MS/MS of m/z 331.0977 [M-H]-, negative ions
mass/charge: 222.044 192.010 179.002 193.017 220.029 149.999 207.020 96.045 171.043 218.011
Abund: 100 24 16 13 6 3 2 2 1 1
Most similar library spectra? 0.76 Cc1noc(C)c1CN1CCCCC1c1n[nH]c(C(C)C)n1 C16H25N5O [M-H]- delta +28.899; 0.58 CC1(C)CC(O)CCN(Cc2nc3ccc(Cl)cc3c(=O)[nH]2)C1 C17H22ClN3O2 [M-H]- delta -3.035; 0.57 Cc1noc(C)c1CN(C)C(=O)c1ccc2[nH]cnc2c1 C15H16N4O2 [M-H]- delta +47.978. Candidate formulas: C11H25O7PS (-2.7 ppm), C16H17ClN4O2 (+2.9 ppm), C14H18F6S (+4.9 ppm), C12H15F3N6S (+5.6 ppm), C13H17FN2O7 (+9.0 ppm); 82 CHNOPSFCl formulas within 10 ppm. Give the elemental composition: C16H17ClN4O2. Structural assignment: Cc1noc(C)c1CN(C)Cc1nc2ccc(Cl)cc2c(=O)[nH]1. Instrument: Bruker timsTOF Pro 2. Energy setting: 40 eV. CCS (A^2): 176.9.
